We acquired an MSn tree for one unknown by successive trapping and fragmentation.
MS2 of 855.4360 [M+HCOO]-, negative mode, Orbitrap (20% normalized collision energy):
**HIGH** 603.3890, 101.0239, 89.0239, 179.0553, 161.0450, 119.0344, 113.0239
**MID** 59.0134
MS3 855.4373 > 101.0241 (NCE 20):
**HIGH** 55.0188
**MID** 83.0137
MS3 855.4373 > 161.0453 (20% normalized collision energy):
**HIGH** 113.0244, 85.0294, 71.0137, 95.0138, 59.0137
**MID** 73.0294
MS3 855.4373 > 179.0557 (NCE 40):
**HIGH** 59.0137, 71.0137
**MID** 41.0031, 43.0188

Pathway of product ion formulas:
C43H67O17- -(C39H62O14)-> C4H5O3-
C43H67O17- -(C37H58O12)-> C6H9O5-
C43H67O17- -(C37H56O11)-> C6H11O6-
FORMULA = C42H66O15
SMILES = CC1CCC2(C(=O)OC3OC(CO)C(O)C(O)C3O)CCC3(C(=O)O)C(=CCC4C5(C)CCC(OC6OC(CO)C(O)C(O)C6O)C(C)(C)C5CCC43C)C2C1C
